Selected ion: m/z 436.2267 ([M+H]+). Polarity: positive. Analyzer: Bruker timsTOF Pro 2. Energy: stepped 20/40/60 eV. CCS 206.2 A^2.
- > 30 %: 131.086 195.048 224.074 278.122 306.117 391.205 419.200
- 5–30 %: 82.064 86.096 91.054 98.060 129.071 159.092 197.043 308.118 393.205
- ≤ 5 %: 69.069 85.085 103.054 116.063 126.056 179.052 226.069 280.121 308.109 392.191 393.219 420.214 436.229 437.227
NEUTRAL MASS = 435.2192
FRAGMENTS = 391.205 C21H31N2O3S+, 306.117 C16H20NO3S+, 131.086 C10H11+
FORMULA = C22H33N3O4S
SMILES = CC(C)(C)C(NC(=O)C1CCN(S(=O)(=O)c2ccc3c(c2)CCCC3)CC1)C(N)=O
